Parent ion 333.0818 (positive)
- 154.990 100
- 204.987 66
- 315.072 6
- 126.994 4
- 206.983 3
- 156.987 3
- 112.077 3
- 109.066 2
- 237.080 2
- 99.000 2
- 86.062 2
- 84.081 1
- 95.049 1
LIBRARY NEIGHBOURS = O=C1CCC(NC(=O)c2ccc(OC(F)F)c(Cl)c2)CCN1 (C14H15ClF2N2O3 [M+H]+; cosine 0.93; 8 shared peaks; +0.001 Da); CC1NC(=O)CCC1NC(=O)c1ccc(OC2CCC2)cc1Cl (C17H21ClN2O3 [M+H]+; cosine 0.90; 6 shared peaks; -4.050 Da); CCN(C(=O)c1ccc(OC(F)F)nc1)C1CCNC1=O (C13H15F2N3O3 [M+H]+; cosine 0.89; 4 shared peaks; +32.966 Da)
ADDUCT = [M+H]+
FORMULA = C14H15ClF2N2O3
FRAGMENTS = 315.072 C14H14ClF2N2O2+; 204.987 C8H4ClF2O2+; 154.990 C7H4ClO2+; 126.994 C6H4ClO+
SMILES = O=C1CCCC(CNC(=O)c2ccc(OC(F)F)c(Cl)c2)N1
INSTRUMENT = Bruker timsTOF Pro 2
COLLISION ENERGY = 40 eV
CCS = 179.3
